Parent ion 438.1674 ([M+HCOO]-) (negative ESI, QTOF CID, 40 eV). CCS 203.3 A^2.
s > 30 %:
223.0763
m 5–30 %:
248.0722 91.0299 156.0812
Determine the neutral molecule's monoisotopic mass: 393.1689
Formulas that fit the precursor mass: C22H23N3O4 (+0.9 ppm), C20H25F2N3OS (+1.4 ppm), C17H29ClFN3O2S (+9.9 ppm); 99 CHNOPSFCl formulas within 10 ppm
Which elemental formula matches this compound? C22H23N3O4
Which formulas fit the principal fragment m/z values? 223.0763 C15H11O2-; 91.0299 C5H3N2-
Structure, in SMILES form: Cc1nnc(C2CC(O)CN2C(=O)COc2ccccc2Cc2ccccc2)o1
Give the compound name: 2-(2-benzylphenoxy)-1-[(2R,4R)-4-hydroxy-2-(5-methyl-1,3,4-oxadiazol-2-yl)pyrrolidin-1-yl]ethan-1-one
